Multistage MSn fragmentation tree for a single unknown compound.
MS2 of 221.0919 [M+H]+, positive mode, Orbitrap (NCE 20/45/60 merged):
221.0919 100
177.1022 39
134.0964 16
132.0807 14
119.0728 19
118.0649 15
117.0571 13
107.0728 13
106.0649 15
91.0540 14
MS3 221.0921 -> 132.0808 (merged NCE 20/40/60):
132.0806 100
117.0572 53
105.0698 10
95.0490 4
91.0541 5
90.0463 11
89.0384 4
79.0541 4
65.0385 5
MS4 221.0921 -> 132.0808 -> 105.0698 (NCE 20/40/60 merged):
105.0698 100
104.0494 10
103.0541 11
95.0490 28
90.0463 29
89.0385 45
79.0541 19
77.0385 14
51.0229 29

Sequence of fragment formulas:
C11H13N2O3+ -(C2H3NO3)-> C9H10N+ -(CHN)-> C8H9+
{"formula": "C11H12N2O3", "smiles": "Cc1cc(C(=O)O)ccc1N1CCNC1=O"}
